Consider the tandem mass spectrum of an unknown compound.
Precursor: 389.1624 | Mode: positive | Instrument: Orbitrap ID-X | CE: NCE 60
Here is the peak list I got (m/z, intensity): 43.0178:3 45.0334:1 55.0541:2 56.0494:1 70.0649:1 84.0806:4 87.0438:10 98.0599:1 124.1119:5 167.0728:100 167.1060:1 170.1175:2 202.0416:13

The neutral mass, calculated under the [M+H]+ assumption, is 389.1624 - 1.0073 = 388.1551 Da.
formula_candidates=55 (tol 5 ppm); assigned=C21H25ClN2O3; error=-0.6 ppm; rdbe=10
Explained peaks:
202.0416 C12H9ClN+, loss of C9H17NO3
167.0728 C12H9N+, loss of C9H17ClNO3
124.1119 C8H14N+, loss of C13H12ClNO3
87.0438 C4H7O2+, loss of C17H19ClN2O
84.0806 C5H10N+, loss of C16H16ClNO3; tetrahydropyridinium (piperidine type)
The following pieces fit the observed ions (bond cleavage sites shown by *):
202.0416 *C(c1ccc(Cl)cc1)c1ccccn1
167.0728 *c1ccc(C(*)c2ccccn2)cc1
124.1119 *CCCN1CCC(*)CC1
87.0438 *CCCC(=O)O
Identification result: Bepotastine (C21H25ClN2O3) with SMILES C1CN(CCCC(=O)O)CCC1OC(c1ccc(Cl)cc1)c1ccccn1.
Ontology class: Benzylethers
